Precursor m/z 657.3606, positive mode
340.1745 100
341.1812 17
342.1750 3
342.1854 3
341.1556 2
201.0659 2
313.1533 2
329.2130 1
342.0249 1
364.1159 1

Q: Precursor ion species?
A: [2M+Na]+
Q: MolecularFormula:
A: C16H23N5O2
Q: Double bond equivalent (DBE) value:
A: 8
Q: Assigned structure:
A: CC1CC(C)(C)CCC1NC(=O)Cn1ncn2nccc2c1=O
Q: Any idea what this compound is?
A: 2-{4-oxo-4H,5H-pyrazolo[1,5-d][1,2,4]triazin-5-yl}-N-(2,4,4-trimethylcyclohexyl)acetamide
Q: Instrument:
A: Bruker timsTOF Pro 2
Q: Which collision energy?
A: 60 eV
Q: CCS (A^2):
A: 261.3
